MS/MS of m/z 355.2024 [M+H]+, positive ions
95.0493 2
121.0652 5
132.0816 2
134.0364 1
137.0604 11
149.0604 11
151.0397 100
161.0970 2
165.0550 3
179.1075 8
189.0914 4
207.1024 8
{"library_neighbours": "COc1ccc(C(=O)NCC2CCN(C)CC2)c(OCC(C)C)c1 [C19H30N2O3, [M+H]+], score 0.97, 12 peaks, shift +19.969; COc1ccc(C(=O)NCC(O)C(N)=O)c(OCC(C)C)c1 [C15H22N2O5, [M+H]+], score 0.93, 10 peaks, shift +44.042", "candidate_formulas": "C14H26N8OS (+0.3 ppm), C21H26N2O3 (+2.2 ppm), C19H28F2N2S (+2.8 ppm), C13H30N4O5S (+4.0 ppm), C21H29ClF2 (+7.2 ppm); 44 CHNOPSFCl formulas within 10 ppm", "formula": "C21H26N2O3", "smiles": "COc1ccc(C(=O)NCC2(c3ccccn3)CC2)c(OCC(C)C)c1", "instrument": "Bruker timsTOF Pro 2", "collision_energy": "40 eV", "ccs": "188.5"}
